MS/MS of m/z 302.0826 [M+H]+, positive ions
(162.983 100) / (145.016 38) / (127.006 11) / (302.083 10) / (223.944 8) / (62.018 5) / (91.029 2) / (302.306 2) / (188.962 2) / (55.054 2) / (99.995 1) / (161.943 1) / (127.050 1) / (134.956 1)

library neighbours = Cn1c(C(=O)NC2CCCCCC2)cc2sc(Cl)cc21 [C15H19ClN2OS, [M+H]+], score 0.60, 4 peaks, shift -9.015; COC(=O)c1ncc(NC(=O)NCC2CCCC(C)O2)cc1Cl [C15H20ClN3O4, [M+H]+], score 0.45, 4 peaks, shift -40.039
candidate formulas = C13H17Cl2N3O (+1.5 ppm), C10H18Cl2FN3O2 (-2.3 ppm), C8H16FN3O6S (+3.1 ppm); 24 CHNOPSFCl formulas within 5 ppm
formula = C13H17Cl2N3O
fragments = 162.983 C5H5Cl2N2+; 127.006 C5H4ClN2+
groups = urea; pyridine; aryl chloride
smiles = O=C(Nc1cc(Cl)nc(Cl)c1)NC1CCCCCC1
instrument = Orbitrap ID-X
collision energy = merged NCE 20/30/60
